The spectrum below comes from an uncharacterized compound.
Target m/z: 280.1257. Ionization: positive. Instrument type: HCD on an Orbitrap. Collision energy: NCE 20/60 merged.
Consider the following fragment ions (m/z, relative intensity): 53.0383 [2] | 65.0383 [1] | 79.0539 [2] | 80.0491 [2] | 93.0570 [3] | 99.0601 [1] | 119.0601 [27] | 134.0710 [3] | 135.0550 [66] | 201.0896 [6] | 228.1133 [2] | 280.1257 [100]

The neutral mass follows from [M+H]+ as 280.1257 - 1.0073 = 279.1184 Da.
Candidates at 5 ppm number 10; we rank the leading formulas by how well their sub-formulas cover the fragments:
C14H15F2N3O +0.4 ppm, 100%
C9H13N9O2 -2.9 ppm, 92%
C17H14FN3 +4.5 ppm, 36%
C6H17ClF3N7 -0.7 ppm, 9%
C16H19ClFN -2.1 ppm, 9%
m/z 201.0896 -> C11H11N3O+ (from C14H15F2N3O); no match within C9H13N9O2.
Record: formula C14H15F2N3O; mass accuracy +0.4 ppm; RDBE 8; chosen by fragment support.
Explaining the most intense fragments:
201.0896 C11H11N3O+, loss of C3H5F2
135.0550 C7H7N2O+, loss of C7H9F2N
134.0710 C7H8N3+, loss of C7H8F2O
119.0601 C7H7N2+, loss of C7H9F2NO
Which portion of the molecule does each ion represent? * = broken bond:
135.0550 *c1noc(C2(*)CCCC2)n1
These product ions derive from Cc1cncc(-c2noc(C3(C(F)F)CCCC3)n2)c1, molecular formula C14H15F2N3O.
